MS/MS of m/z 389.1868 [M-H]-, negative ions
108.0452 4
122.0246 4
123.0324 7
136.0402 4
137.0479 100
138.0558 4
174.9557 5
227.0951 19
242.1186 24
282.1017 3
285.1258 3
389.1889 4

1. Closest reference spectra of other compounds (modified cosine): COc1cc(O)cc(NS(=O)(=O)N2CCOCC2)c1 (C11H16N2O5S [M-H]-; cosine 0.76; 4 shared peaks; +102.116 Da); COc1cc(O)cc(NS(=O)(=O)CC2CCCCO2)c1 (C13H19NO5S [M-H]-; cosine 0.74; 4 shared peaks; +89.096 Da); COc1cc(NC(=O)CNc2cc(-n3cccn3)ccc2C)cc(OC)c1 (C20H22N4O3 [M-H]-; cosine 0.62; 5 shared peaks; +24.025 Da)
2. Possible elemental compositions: C24H26N2O3 (-0.7 ppm), C15H28FN6O3P (-1.0 ppm), C14H32FN2O7P (+2.5 ppm), C13H28F2N4O7 (+3.8 ppm); 39 CHNOPSFCl formulas within 5 ppm
3. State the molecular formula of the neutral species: C24H26N2O3
4. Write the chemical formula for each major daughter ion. 242.1186 C15H16NO2-; 227.0951 C14H13NO2-; 138.0558 C7H8NO2-; 137.0479 C7H7NO2-; 136.0402 C7H6NO2-; 123.0324 C6H5NO2-; 122.0246 C6H4NO2-; 108.0452 C6H6NO-
5. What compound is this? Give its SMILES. Cc1ccc(COc2cn(CC(=O)NCCc3ccccc3)c(C)cc2=O)cc1
6. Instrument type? Orbitrap ID-X
7. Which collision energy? NCE 30
